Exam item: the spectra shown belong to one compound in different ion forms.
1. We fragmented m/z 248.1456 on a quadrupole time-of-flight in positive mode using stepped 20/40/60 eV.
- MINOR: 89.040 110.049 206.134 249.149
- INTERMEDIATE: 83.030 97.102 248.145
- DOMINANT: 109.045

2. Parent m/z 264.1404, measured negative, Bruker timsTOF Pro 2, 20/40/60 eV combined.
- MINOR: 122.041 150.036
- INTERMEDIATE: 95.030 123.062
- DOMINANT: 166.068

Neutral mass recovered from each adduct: 265.1489 from 248.1456 as [M+H-H2O]+, 265.1477 from 264.1404 as [M-H]-.
formula	C15H20FNO2
fragments	from the [M+H-H2O]+ precursor, 109.045 C7H6F+; 97.102 C7H13+
smiles	O=C(CC1(O)CCCCC1)NCc1ccc(F)cc1
